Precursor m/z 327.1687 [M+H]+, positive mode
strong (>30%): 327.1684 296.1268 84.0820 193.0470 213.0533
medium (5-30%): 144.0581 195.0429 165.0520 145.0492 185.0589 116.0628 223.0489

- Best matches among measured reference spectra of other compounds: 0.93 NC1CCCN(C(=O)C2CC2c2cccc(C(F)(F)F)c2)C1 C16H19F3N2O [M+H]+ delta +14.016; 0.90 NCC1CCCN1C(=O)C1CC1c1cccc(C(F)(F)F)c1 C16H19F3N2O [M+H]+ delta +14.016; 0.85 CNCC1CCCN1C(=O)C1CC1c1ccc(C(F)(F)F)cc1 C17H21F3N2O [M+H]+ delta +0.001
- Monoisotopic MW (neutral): 326.1606
- Possible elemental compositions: C13H23N6O2P (-1.8 ppm), C17H21F3N2O (+2.5 ppm), C15H18N8O (+3.3 ppm), C14H30O4S2 (+8.8 ppm), C17H27ClN2S (+9.4 ppm); 38 CHNOPSFCl formulas within 10 ppm
- Formula: C17H21F3N2O
- Elemental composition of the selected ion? C17H22F3N2O+
- Main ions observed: 296.1268 C16H17F3NO+; 213.0533 C11H8F3O+; 195.0429 C11H6F3+; 193.0470 C11H7F2O+; 185.0589 C10H8F3+; 144.0581 C10H8O+; 84.0820 C5H10N+
- Proper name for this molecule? N-methyl-1-{2-[3-(trifluoromethyl)phenyl]cyclopropanecarbonyl}piperidin-3-amine
- Structure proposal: CNC1CCCN(C(=O)C2CC2c2cccc(C(F)(F)F)c2)C1
- MS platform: Bruker timsTOF Pro 2
- Which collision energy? stepped 20/40/60 eV
- Collision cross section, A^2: 184.6
